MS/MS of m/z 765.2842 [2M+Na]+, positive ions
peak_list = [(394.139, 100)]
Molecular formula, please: C19H21N3O5. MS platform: Bruker timsTOF Pro 2. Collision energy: 20 eV. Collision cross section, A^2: 257.0.
